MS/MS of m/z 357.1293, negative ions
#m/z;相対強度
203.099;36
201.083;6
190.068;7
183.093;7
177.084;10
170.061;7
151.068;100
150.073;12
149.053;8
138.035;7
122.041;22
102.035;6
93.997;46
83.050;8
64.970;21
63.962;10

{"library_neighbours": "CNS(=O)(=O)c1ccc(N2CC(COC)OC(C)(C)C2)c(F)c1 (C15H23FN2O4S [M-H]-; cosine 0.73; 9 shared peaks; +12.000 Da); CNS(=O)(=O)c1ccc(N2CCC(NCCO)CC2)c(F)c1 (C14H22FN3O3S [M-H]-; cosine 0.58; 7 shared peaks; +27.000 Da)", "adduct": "[M-H]-", "formula": "C16H23FN2O4S", "fragments": "150.073 C9H9FN-, 122.041 C7H5FN-, 93.997 CH4NO2S-, 64.970 HO2S-, 63.962 O2S-", "smiles": "CNS(=O)(=O)c1ccc(N2CC(C)OC3(CCOCC3)C2)c(F)c1", "instrument": "Bruker timsTOF Pro 2", "collision_energy": "60 eV", "ccs": "192.0"}
